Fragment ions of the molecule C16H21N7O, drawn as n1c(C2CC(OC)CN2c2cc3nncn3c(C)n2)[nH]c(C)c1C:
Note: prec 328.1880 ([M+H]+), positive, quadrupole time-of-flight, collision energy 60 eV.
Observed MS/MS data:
mz	Int.
97.077	328
105.045	228
106.041	1000
131.061	214
132.059	490
133.052	373
134.059	292
135.092	251
147.092	610
159.068	823
174.079	517
200.094	626
